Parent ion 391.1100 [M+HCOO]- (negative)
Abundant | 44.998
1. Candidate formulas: C15H23ClN2O3S (0.0 ppm), C13H16F6N2O2 (+0.6 ppm), C14H20F5O2P (-0.9 ppm), C14H15FN8S (-1.9 ppm); 45 CHNOPSFCl formulas within 5 ppm
2. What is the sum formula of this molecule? C15H23ClN2O3S
3. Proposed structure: CC(C)CS(=O)(=O)N1CCC(COc2ccncc2Cl)CC1
4. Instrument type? Orbitrap ID-X
5. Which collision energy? NCE 20
